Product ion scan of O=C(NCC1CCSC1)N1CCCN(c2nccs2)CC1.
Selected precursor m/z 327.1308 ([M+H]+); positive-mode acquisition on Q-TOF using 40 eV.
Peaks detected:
113.0173;31 "C4H5N2S+"
127.0329;56 "C5H7N2S+"
139.0327;8 "C6H7N2S+"
141.0487;72 "C6H9N2S+"
167.0641;10 "C8H11N2S+"
182.0387;70 "C7H8N3OS+"
184.0909;100 "C8H14N3S+"
210.0700;82 "C9H12N3OS+"
CCS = 167.9
